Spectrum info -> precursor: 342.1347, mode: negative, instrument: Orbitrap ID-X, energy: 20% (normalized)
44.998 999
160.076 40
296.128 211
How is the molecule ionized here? [M+HCOO]-
What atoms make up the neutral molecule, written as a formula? C18H19NO3
Main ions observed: 296.128 C18H18NO3-, 160.076 C10H10NO-
Give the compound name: (-)-aegeline
Report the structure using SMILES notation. c1cc(C(O)CNC(=O)C=Cc2ccccc2)ccc1OC
